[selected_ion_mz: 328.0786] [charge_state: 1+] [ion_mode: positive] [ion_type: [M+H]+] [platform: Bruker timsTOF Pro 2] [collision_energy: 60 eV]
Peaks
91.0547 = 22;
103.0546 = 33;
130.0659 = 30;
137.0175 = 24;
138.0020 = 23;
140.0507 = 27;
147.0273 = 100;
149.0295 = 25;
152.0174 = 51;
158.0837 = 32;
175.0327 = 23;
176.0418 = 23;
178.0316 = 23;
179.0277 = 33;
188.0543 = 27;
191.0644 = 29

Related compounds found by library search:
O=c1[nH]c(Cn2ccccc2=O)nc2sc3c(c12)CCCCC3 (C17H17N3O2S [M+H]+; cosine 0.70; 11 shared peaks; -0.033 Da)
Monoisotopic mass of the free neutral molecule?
327.0711
Which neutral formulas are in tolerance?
C7H16F3N3O6S (+0.4 ppm), C13H17N3O3S2 (+0.6 ppm), C10H18FN3O4S2 (-2.9 ppm), C18H14FNO2S (-4.9 ppm); 75 CHNOPSFCl formulas within 10 ppm
Molecular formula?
C13H17N3O3S2
Which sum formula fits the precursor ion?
C13H18N3O3S2+
Identify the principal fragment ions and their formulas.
191.0644 C10H11N2S+; 179.0277 C8H7N2OS+; 137.0175 C6H5N2S+
How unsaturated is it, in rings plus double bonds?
7
Best-matching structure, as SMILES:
CNS(=O)(=O)Cc1nc2sc3c(c2c(=O)[nH]1)CCCCC3
